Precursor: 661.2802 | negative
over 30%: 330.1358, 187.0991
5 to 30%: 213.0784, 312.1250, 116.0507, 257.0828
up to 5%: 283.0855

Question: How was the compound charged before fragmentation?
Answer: [2M-H]-
Question: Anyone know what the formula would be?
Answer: C19H17N5O
Question: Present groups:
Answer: amide; nitrile; benzene ring
Question: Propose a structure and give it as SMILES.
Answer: O=C(Nc1ccccc1-c1nc(CC)n[nH]1)c1ccc(CC#N)cc1
Question: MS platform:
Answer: Bruker timsTOF Pro 2
Question: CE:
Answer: 60 eV
Question: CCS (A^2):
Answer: 244.3
